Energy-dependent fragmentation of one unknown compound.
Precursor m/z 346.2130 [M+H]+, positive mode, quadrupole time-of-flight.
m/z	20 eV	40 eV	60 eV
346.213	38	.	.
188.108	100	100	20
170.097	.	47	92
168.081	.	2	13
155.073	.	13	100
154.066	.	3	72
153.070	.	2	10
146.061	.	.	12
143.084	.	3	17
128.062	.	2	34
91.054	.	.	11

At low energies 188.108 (C12H14NO+) dominates the spectrum; 155.073 (C11H9N+) does so at high energies.
Fragments: 188.108 C12H14NO+, 170.097 C12H12N+, 168.081 C12H10N+, 155.073 C11H9N+, 154.066 C11H8N+, 146.061 C9H8NO+, 143.084 C11H11+, 128.062 C10H8+
Formula: C19H27N3O3
Smiles: Cc1ccc(N2CCCC2)c(C(=O)N2CCCC(O)(CC(N)=O)C2)c1
Name: 2-{3-hydroxy-1-[5-methyl-2-(pyrrolidin-1-yl)benzoyl]piperidin-3-yl}acetamide
